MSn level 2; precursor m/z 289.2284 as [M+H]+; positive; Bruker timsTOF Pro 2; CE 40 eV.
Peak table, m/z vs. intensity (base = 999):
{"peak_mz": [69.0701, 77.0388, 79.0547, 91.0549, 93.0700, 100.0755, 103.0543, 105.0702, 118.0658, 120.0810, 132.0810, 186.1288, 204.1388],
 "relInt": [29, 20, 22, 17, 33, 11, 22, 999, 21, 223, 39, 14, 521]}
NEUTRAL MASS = 288.2202
PRECURSOR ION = C18H29N2O+
FRAGMENTS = 204.1388 C13H18NO+, 120.0810 C8H10N+, 105.0702 C8H9+
DIAGNOSTIC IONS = 77.0388 = phenyl
FORMULA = C18H28N2O
RDBE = 6
GROUPS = alcohol; secondary amine; tertiary amine; benzene ring; piperidine
SMILES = N1(Cc2ccccc2CNC(C)C2CC2)CCC(O)CC1
NAME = 1-[(2-{[(1-cyclopropylethyl)amino]methyl}phenyl)methyl]piperidin-4-ol
